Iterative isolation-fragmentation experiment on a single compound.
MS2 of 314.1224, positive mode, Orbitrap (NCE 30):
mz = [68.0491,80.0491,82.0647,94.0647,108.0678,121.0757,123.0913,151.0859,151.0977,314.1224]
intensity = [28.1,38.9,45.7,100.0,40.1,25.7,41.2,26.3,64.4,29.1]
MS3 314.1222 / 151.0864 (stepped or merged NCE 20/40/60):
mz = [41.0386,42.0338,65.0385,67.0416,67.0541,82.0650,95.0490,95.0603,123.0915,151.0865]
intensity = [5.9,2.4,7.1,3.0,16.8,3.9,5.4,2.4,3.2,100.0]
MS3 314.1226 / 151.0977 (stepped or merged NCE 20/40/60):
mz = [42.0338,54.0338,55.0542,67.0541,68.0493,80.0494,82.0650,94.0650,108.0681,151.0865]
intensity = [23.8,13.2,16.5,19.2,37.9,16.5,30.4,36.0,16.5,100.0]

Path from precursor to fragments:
C13H15F3N5O+, minus C5H4F3N3 gives C8H11N2O+
C13H15F3N5O+, minus C6H4F3NO gives C7H11N4+
Adduct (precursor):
[M+H]+
MolecularFormula:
C13H14F3N5O
Please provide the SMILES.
FC(F)(F)c1cccc(OC2CN(CCn3ccnn3)C2)n1
